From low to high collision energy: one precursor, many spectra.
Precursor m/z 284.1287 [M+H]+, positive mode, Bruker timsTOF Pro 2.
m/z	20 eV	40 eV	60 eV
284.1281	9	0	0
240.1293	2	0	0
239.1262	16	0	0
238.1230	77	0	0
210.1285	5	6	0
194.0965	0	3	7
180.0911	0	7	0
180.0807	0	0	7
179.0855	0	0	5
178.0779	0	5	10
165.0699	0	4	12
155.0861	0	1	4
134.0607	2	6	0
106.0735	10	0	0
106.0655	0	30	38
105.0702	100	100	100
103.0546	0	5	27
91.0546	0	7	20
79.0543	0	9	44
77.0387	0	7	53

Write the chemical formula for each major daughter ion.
238.1230 C16H16NO+; 106.0655 C7H8N+; 105.0702 C8H9+; 103.0546 C8H7+; 91.0546 C7H7+; 79.0543 C6H7+; 77.0387 C6H5+
Determine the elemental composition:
C17H17NO3
Inferred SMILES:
Cc1ccc(CC(=O)Nc2cccc(CC(=O)O)c2)cc1
